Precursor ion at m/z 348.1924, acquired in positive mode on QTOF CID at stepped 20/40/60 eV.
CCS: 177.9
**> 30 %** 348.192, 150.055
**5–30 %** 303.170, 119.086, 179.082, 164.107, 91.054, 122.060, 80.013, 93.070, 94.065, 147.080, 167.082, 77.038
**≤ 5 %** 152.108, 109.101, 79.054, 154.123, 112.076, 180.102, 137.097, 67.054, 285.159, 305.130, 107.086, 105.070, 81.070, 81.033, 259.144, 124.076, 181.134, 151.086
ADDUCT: [M+H]+
NEUTRAL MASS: 347.1845
FORMULA: C18H25N3O4
FRAGMENTS: 303.170 C17H23N2O3+; 150.055 C8H8NO2+; 119.086 C9H11+
GROUPS: amide, piperidine
SMILES: NC(=O)C1CCC(C2CCN(C(=O)c3onc4c3CCCC4)CC2)O1
